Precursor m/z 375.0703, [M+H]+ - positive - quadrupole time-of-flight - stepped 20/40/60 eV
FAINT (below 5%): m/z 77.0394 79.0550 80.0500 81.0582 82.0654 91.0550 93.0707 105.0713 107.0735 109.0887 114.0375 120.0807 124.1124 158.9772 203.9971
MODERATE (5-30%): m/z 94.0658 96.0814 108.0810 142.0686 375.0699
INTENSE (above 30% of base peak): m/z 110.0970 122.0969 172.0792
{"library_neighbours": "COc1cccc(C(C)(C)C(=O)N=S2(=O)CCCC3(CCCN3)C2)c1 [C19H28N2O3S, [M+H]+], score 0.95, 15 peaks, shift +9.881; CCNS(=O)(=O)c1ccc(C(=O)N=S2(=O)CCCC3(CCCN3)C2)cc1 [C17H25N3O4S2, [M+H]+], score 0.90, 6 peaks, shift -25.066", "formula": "C16H20Cl2N2O2S", "smiles": "S1(=O)(=NC(=O)Cc2c(Cl)cccc2Cl)CCCC2(CCCN2)C1"}
